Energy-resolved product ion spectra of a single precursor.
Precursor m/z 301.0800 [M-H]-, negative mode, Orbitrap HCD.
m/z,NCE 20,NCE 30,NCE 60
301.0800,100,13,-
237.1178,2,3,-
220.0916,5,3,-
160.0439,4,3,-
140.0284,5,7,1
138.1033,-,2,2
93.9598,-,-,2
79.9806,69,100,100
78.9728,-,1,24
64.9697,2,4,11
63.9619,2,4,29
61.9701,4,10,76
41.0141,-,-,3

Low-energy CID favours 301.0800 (C11H17N4O2S2-), whereas high-energy CID favours 79.9806 (H2NO2S-).
{"fragments": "79.9806 H2NO2S-; 78.9728 HNO2S-; 64.9697 HO2S-; 63.9619 O2S-; 61.9701 NOS-", "formula": "C11H18N4O2S2", "smiles": "C1CC(CS(N)(=O)=O)CN(c2nc(C3CC3)ns2)C1"}
